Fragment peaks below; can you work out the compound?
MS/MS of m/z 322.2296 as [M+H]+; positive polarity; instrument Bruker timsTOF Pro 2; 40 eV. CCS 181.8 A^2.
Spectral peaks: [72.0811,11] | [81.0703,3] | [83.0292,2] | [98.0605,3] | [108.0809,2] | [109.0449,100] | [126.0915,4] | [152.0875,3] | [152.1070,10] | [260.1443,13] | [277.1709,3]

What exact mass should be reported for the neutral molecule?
321.2216
Which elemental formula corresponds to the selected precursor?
C18H29FN3O+
Formula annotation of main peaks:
277.1709 C16H22FN2O+; 260.1443 C16H19FNO+; 152.1070 C9H14NO+; 126.0915 C7H12NO+; 109.0449 C7H6F+; 72.0811 C4H10N+
Deduce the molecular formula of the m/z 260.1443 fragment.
C16H19FNO+
Neutral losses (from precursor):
C2H7N (dimethylamine or ethylamine) to 277.1709
Key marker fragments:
109.0449 = fluorobenzyl
Which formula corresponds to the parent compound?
C18H28FN3O
Ring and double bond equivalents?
6
What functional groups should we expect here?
amide, primary amine, tertiary amine, benzene ring, aryl fluoride
Identify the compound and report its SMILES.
CN(C)CCN(Cc1ccc(F)cc1)C(=O)C1CCCC(N)C1
